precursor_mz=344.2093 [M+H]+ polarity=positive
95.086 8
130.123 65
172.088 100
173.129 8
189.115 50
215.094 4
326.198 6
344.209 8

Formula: C18H25N5O2
Fragments: 189.115 C10H13N4+, 173.129 C8H17N2O2+, 172.088 C10H10N3+, 130.123 C7H16NO+, 95.086 C7H11+
Rdbe: 9
Smiles: CC(NC(=O)NC1CCCCC1CO)c1cccc(-n2cncn2)c1
Instrument: Bruker timsTOF Pro 2
Collision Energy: 20 eV
Ccs: 181.0
